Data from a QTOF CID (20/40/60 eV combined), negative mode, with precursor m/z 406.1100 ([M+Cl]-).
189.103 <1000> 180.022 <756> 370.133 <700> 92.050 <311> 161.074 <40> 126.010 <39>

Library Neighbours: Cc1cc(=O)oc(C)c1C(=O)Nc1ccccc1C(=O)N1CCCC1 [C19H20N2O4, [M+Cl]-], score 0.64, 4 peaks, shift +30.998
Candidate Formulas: C20H22ClN3O2 (+1.5 ppm), C21H17N5O2 (+6.4 ppm), C16H26N3O3PS (-7.1 ppm); 78 CHNOPSFCl formulas within 10 ppm
Formula: C20H22ClN3O2
Fragments: 370.133 C20H21ClN3O2-; 189.103 C11H13N2O-; 180.022 C9H7ClNO-; 126.010 C6H5ClN-; 92.050 C6H6N-
Neutral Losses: ClH (hydrogen chloride) to 370.133
Groups: amide; tertiary amine; benzene ring; pyrrolidine; aryl chloride
Smiles: O=C(CCN1CCCC1C(=O)Nc1ccccc1)Nc1cccc(Cl)c1
